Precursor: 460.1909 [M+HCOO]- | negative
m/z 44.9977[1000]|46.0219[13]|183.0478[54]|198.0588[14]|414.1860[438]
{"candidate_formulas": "C22H29N3O3S (-0.6 ppm), C16H28F3N3O6 (-0.8 ppm), C14H33N5O5S2 (+0.9 ppm), C17H32F3N3OS2 (-2.9 ppm), C19H27F6NO2 (-4.6 ppm); 50 CHNOPSFCl formulas within 5 ppm", "formula": "C22H29N3O3S", "fragments": "414.1860 C22H28N3O3S-; 183.0478 C9H11O2S-", "neutral_losses": "CH2O2 (formic acid from the adduct) to 414.1860", "smiles": "O=S(=O)(c1c(C)cc(C)cc1C)N1CCC(C(=O)NCc2ccc(C)nc2)CC1", "instrument": "Orbitrap ID-X", "collision_energy": "NCE 20%"}
